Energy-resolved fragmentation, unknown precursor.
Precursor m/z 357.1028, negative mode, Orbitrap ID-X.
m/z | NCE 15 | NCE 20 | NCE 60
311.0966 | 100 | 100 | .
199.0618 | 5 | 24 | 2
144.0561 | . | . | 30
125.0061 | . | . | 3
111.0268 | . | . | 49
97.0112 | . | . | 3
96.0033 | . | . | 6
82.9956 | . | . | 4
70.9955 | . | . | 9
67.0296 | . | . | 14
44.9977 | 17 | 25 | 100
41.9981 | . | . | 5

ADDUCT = [M+HCOO]-
FRAGMENTS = 311.0966 C16H15N4OS-; 199.0618 C10H7N4O-; 144.0561 C8H6N3-; 111.0268 C6H7S-; 67.0296 C3H3N2-
FORMULA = C16H16N4OS
SMILES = Cc1cc(C(=O)NCc2ccc(-n3ccnc3)nc2)sc1C
